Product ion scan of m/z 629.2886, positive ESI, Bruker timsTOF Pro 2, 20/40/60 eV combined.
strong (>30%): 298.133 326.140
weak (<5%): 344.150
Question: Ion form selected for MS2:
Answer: [2M+Na]+
Question: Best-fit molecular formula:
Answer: C15H18FN5O
